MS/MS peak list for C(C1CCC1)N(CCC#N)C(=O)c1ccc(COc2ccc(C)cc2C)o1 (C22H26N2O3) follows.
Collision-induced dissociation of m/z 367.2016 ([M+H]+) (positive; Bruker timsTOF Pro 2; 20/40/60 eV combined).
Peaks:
245.1291	100
81.0337	54
108.0211	24
80.0258	7
136.0400	4
148.0403	4
125.0479	3
177.0661	3
178.0738	3
120.0450	3
367.2019	2
217.1332	2
149.0716	2
135.0904	2
106.0297	2
